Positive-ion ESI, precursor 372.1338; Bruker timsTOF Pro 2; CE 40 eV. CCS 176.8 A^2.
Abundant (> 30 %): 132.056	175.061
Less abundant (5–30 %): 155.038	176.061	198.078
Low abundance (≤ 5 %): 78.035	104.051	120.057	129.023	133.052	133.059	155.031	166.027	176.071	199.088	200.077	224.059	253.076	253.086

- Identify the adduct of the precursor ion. [M+H]+
- Neutral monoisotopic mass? 371.1261
- Can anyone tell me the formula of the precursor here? C17H19ClN7O+
- Assign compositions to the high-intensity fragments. 224.059 C10H11ClN3O+, 198.078 C9H13ClN3+, 175.061 C8H7N4O+, 155.038 C7H8ClN2+, 132.056 C7H6N3+, 78.035 C5H4N+
- Deduce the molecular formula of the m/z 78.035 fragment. C5H4N+
- Mass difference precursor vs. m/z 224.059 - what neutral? C7H8N4
- Give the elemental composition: C17H18ClN7O
- How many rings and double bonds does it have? 12
- Present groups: aniline nitrogen; urea; pyridine; piperazine; aryl chloride
- Structure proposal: O=C(NCc1nnc2ccccn12)N1CCN(c2ccncc2Cl)CC1
